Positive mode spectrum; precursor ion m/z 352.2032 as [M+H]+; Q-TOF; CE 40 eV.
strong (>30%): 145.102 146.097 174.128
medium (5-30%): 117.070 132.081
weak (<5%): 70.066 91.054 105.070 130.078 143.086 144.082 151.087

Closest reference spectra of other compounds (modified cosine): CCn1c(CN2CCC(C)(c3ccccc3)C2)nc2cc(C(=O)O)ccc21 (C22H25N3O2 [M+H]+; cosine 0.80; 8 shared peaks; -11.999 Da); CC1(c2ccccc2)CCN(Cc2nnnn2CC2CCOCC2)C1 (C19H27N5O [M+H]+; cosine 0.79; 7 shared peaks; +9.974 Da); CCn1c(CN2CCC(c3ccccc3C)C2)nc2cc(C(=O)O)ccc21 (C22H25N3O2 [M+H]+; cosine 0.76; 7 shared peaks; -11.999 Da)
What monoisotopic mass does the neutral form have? 351.1947
What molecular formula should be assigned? C21H25N3O2
Equivalents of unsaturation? 11
Substructure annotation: amide, tertiary amine, benzene ring
Annotation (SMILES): CCC1Cc2ccccc2CN1CC(=O)Nc1cccc(NC(C)=O)c1
